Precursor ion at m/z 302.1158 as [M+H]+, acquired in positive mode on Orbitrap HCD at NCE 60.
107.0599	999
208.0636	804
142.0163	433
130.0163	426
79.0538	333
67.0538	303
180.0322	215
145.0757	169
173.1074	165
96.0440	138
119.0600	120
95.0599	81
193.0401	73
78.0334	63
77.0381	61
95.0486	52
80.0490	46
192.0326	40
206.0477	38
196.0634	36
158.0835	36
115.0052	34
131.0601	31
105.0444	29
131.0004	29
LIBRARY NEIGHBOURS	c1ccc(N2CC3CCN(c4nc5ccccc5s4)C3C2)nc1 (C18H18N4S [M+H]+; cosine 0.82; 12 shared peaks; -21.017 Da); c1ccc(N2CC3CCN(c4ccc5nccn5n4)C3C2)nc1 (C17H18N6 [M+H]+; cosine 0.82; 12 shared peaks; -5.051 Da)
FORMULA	C15H16ClN5
PRECURSOR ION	C15H17ClN5+
FRAGMENTS	208.0636 C10H11ClN3+, 180.0322 C8H7ClN3+, 145.0757 C9H9N2+, 142.0163 C5H5ClN3+, 130.0163 C4H5ClN3+, 107.0599 C6H7N2+, 79.0538 C6H7+, 67.0538 C5H7+
GROUPS	pyridine, pyrrolidine, pyrimidine, aryl chloride
SMILES	Clc1cnc(N2CCC3CN(c4ccccn4)CC32)nc1
NAME	5-chloro-2-[5-(pyridin-2-yl)-octahydropyrrolo[3,4-b]pyrrol-1-yl]pyrimidine
